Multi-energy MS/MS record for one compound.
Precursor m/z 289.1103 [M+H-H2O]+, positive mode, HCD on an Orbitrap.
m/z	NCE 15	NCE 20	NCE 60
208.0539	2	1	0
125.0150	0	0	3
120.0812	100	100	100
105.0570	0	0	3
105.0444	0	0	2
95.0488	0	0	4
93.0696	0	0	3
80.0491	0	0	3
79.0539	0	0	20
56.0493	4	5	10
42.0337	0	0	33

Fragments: 120.0812 C8H10N+, 79.0539 C6H7+, 56.0493 C3H6N+, 42.0337 C2H4N+
Formula: C16H19ClN2O2
Smiles: c1(CC(=O)NCCC(O)c2cccn2C)ccccc1Cl
